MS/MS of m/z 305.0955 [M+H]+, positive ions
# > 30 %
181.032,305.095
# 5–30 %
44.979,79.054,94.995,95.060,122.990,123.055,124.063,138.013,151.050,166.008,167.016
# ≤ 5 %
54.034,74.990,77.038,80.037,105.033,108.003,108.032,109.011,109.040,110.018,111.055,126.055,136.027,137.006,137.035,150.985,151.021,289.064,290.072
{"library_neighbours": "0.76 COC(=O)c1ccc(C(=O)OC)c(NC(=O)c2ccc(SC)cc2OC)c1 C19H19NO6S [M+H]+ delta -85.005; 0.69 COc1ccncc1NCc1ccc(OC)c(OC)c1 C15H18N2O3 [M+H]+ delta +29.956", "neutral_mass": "304.0882", "candidate_formulas": "C15H16N2O3S (+0.2 ppm), C23H12O (-1.9 ppm), C18H12F4 (+2.3 ppm), C16H9FN6 (+3.1 ppm); 29 CHNOPSFCl formulas within 5 ppm", "formula": "C15H16N2O3S", "fragments": "181.032 C9H9O2S+; 151.050 C7H7N2O2+; 138.013 C7H6OS+", "rdbe": "9", "smiles": "S(C)c1ccc(C(=O)Nc2ccc(OC)nc2)c(OC)c1", "instrument": "Orbitrap ID-X, MSn scans merged into one pseudo-MS2", "collision_energy": "stepped or merged NCE 20/40/45/60"}
